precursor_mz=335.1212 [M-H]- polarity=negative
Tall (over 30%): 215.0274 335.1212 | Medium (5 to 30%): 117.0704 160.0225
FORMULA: C20H20N2OS
PRECURSOR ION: C20H19N2OS-
FRAGMENTS: 215.0274 C11H7N2OS-, 160.0225 C9H6NS-, 117.0704 C9H9-
SMILES: C(CC)(C(=O)NCc1ccnc(-c2cccs2)c1)c1ccccc1
INSTRUMENT: Orbitrap ID-X, MSn scans merged into one pseudo-MS2
COLLISION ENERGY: merged NCE 20/30/40/60
